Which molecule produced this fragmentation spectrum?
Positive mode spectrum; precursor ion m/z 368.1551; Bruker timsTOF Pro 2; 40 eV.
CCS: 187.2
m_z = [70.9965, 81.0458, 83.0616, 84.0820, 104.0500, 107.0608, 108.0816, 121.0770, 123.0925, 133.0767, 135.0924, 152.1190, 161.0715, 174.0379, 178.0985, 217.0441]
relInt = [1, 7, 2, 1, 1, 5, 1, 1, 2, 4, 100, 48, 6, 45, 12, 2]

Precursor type [M+H]+; M(neutral) = 368.1551 - 1.0073 = 367.1478 Da.
Mass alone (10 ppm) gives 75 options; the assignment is C19H21N5OS, error +3.1 ppm, RDBE 12.
With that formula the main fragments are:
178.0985 C9H12N3O+, loss of C10H10N2S
174.0379 C10H8NS+, loss of C9H14N4O
161.0715 C9H9N2O+, loss of C10H13N3S
152.1190 C8H14N3+, loss of C11H8N2OS
135.0924 C8H11N2+, loss of C11H11N3OS
133.0767 C8H9N2+, loss of C11H13N3OS
107.0608 C6H7N2+, loss of C13H15N3OS
81.0458 C4H5N2+, loss of C15H17N3OS
These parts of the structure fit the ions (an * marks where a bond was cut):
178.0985 *C(=O)N1CCCCC1c1cc[nH]n1
174.0379 *Cc1csc(-c2ccccc2)n1
152.1190 *N1CCCCC1c1cc[nH]n1
135.0924 *CCCCC(*)c1cc[nH]n1
It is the C19H21N5OS compound drawn as O=C(NCc1csc(-c2ccccc2)n1)N1CCCCC1c1cc[nH]n1.
